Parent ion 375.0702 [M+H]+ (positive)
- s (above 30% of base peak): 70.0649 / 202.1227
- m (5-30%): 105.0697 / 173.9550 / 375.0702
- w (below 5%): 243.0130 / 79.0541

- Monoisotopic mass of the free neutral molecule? 374.0630
- What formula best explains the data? C18H19BrN2O2
- Identify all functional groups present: amide; benzene ring; pyridine; pyrrolidine; aryl bromide
- Can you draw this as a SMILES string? Cc1cccc(CC(=O)N2CCC(Oc3ncccc3Br)C2)c1
- Instrument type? Orbitrap ID-X, MSn scans merged into one pseudo-MS2
- Collision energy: merged NCE 20/30/40/60
